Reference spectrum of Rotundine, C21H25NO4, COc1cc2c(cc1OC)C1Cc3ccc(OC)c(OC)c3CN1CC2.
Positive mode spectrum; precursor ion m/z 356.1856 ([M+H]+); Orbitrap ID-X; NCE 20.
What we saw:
356.1855 = 1.00
192.1018 = 0.37
165.0909 = 0.06
